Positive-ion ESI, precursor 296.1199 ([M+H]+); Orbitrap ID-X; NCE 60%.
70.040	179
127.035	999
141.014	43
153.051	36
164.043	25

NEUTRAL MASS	295.1132
FORMULA	C14H15F2N3O2
FRAGMENTS	153.051 C9H7F2+, 141.014 C7H3F2O+, 127.035 C7H5F2+, 70.040 C2H4N3+
SMILES	OCC1COC(Cn2cncn2)(c2ccc(F)cc2F)C1
